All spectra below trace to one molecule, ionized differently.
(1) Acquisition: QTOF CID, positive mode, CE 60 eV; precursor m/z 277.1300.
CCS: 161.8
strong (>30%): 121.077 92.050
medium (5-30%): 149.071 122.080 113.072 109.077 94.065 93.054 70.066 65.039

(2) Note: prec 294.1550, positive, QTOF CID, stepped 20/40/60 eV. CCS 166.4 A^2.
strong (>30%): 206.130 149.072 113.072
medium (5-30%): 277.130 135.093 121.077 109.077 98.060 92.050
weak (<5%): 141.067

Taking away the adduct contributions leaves 293.1493 from 277.1300 as [M+H-NH3]+, 293.1477 from 294.1550 as [M+H]+.
{"formula": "C13H19N5O3", "fragments": "from the [M+H]+ precursor, 277.130 C13H17N4O3+; 206.130 C11H16N3O+; 149.072 C8H9N2O+; 113.072 C5H9N2O+; 109.077 C6H9N2+", "smiles": "Cc1cccc(NC(=O)CN(C)C(C)C(=O)NC(N)=O)n1"}
